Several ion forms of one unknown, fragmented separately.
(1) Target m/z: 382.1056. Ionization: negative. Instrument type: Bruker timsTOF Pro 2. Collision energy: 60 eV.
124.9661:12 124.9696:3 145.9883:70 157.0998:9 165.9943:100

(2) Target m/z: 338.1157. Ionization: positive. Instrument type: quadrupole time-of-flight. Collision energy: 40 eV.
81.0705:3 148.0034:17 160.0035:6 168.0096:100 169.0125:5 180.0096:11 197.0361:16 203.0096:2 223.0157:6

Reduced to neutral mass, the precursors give 337.1074 from 382.1056 as [M+HCOO]-, 337.1084 from 338.1157 as [M+H]+.
formula	C13H18F3N3O2S
fragments	from the [M+HCOO]- precursor, 165.9943 C5H3F3NS-; 157.0998 C7H13N2O2-; 145.9883 C5H2F2NS-
smiles	O=C(NCCc1nc(C(F)(F)F)cs1)NC1CCC(O)CC1
